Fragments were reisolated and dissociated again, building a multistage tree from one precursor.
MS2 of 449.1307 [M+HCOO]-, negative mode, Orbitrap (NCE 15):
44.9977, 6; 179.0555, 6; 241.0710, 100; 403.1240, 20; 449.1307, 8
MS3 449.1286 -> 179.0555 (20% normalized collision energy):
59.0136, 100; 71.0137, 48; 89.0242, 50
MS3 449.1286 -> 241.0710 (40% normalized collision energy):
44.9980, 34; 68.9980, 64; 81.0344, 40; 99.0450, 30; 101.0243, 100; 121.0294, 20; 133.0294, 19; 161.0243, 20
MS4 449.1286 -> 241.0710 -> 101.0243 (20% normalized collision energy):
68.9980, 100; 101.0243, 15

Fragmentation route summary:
C18H25O13- -(C12H14O7)-> C6H11O6-
C18H25O13- -(C7H12O7)-> C11H13O6- -(C7H8O3)-> C4H5O3-
formula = C17H24O11
class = Lipids and lipid-like molecules > Prenol lipids > Terpene glycosides
smiles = COC(=O)C1=COC(OC2OC(CO)C(O)C(O)C2O)C2C(CO)=CC(O)C12
